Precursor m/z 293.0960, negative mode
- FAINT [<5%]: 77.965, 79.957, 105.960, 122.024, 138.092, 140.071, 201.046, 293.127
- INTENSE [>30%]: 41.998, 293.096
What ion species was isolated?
[M-H]-
Candidate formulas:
C12H20FO5P (+0.1 ppm), C14H18N2O3S (-1.8 ppm), C11H16F2N2O5 (+1.9 ppm), C9H18F4N2O2S (+2.6 ppm), C12H12F2N6O (-2.7 ppm); 18 CHNOPSFCl formulas within 5 ppm
Which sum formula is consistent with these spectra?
C14H18N2O3S
Give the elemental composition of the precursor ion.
C14H17N2O3S-
What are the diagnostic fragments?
41.998 = cyanate
Structure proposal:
O=C(NS(=O)(=O)Cc1cccnc1)C1CCC2CC2C1
Instrument:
Orbitrap ID-X
Collision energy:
NCE 20/45/60 merged
